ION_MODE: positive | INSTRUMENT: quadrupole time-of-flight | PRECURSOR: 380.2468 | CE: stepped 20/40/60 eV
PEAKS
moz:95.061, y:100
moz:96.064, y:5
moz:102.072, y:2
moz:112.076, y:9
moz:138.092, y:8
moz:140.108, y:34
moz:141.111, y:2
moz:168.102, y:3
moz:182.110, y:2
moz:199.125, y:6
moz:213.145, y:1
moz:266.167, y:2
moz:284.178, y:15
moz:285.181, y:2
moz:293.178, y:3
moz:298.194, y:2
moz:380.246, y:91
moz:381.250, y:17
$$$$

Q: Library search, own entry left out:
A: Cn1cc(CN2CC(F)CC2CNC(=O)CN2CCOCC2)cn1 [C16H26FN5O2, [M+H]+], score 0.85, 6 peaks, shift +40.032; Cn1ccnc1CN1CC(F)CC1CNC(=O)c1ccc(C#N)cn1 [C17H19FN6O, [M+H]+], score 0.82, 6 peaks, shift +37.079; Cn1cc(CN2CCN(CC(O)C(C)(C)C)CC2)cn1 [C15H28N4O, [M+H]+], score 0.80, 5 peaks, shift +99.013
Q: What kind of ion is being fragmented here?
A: [M+H]+
Q: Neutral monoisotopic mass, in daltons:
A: 379.2384
Q: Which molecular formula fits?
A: C19H30FN5O2
Q: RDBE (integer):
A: 7
Q: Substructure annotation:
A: amide, tertiary amine, morpholine, pyrrolidine, pyrazole
Q: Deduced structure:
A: Cn1cc(CN2CC(F)CC2CNC(=O)C2(N3CCOCC3)CCC2)cn1
